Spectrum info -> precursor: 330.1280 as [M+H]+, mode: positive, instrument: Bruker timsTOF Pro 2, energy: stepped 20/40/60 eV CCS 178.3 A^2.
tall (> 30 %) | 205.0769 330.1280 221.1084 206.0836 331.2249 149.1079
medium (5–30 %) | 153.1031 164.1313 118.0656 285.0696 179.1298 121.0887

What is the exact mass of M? 329.1198. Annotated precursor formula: C17H20N3O2S+. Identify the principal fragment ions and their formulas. 285.0696 C15H13N2O2S+, 164.1313 C10H16N2+, 149.1079 C9H13N2+, 121.0887 C8H11N+, 118.0656 C8H8N+. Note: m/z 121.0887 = C8H11N+. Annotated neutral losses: C2H7N (dimethylamine or ethylamine) to 285.0696. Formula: C17H19N3O2S. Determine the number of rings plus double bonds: 10. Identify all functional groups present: tertiary amine; aniline nitrogen; nitrile; sulfonamide; benzene ring. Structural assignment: c1(NS(=O)(=O)c2ccc(C#N)cc2)ccc(C)cc1CN(C)C.
